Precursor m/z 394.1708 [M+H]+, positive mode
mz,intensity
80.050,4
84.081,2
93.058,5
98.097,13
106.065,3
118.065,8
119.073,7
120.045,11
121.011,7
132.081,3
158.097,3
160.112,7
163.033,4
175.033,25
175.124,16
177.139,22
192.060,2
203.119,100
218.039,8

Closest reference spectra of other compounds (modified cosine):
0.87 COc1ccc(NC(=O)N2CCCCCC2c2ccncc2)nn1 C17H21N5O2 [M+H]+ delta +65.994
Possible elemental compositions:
C21H23N5OS (+3.0 ppm), C17H29Cl2F4N (+5.6 ppm), C15H25F6N3S (-9.7 ppm); 102 CHNOPSFCl formulas within 10 ppm
Elemental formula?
C21H23N5OS
Resolved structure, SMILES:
O=C(NCc1nnc(-c2ccccc2)s1)N1CCCCCC1c1ccncc1
Instrument:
Bruker timsTOF Pro 2
Energy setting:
40 eV
CCS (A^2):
192.9
